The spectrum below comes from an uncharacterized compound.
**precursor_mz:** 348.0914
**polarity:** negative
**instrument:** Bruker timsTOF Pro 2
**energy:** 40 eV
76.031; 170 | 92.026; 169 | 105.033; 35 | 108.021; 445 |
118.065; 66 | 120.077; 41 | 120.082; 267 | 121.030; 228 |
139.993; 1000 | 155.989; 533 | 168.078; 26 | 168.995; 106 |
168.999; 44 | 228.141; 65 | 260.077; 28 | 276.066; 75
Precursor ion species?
[M-H]-
exact_mass_neutral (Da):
349.0984
Proposed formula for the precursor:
C17H18NO5S-
Label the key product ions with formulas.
139.993 C6H4O2S-; 121.030 C7H5O2-; 120.082 C8H10N-; 118.065 C8H8N-; 108.021 C6H4O2-; 105.033 C7H5O-; 92.026 C6H4O-; 76.031 C6H4-
Deduce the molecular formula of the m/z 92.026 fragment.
C6H4O-
m/z 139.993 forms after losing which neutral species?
C11H14NO3
What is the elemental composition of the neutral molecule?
C17H19NO5S
Number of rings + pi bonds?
9
Functional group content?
carboxylic acid; aniline nitrogen; sulfonamide; benzene ring
Propose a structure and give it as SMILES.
CCOc1ccc(S(=O)(=O)N(CC)c2ccccc2)cc1C(=O)O
